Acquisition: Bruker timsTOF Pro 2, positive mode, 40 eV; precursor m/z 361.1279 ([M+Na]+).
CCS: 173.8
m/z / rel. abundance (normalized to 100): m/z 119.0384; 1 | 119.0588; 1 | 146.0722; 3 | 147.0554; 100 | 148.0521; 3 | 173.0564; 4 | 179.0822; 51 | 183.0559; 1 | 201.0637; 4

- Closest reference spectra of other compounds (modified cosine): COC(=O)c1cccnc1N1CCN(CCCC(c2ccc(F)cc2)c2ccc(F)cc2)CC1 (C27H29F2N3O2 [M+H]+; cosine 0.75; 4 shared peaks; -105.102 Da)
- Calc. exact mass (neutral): 338.1379
- Possible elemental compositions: C15H19FN4O4 (-1.0 ppm), C18H18N4O3 (+2.3 ppm), C13H24FN2O5P (-5.9 ppm), C18H21ClF2N2 (+7.5 ppm), C15H19F5N2O (-9.1 ppm); 52 CHNOPSFCl formulas within 10 ppm
- Molecular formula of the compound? C18H18N4O3
- Any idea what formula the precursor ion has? C18H18N4NaO3+
- Proposed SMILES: COC(=O)Nc1cccc(NCc2noc(Cc3ccccc3)n2)c1
- Putative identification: methyl N-(3-{[(5-benzyl-1,2,4-oxadiazol-3-yl)methyl]amino}phenyl)carbamate
